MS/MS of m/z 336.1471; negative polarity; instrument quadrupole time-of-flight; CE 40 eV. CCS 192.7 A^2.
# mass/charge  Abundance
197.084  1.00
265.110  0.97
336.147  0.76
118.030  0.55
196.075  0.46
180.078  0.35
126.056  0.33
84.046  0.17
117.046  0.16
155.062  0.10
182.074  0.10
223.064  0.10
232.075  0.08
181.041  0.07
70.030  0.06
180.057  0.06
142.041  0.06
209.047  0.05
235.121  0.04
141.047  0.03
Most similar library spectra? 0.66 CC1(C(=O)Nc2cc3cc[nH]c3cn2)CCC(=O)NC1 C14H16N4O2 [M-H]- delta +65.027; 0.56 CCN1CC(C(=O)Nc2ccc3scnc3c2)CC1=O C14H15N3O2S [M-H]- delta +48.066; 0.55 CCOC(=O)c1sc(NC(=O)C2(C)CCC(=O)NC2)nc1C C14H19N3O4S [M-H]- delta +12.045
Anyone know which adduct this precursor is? [M-H]-
MolecularFormula: C18H19N5O2
Key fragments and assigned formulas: 265.110 C15H13N4O-; 197.084 C11H9N4-; 155.062 C10H7N2-; 126.056 C6H8NO2-; 84.046 C4H6NO-
Functional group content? amide, lactam, nitrile, benzene ring, pyrazole
Structure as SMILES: Cc1cc(NC(=O)C2(C)CCC(=O)NC2)nn1-c1cccc(C#N)c1
Which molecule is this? N-[1-(3-cyanophenyl)-5-methyl-1H-pyrazol-3-yl]-3-methyl-6-oxopiperidine-3-carboxamide
